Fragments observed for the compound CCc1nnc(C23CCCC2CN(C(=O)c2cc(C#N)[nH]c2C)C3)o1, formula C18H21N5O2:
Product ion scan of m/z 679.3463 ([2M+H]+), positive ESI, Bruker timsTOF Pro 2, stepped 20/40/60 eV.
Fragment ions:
>30%: 340.1775 [C18H22N5O2+],208.1453 [C11H18N3O+] | 5-30%: 133.0404 [C7H5N2O+],234.1242 [C12H16N3O2+]
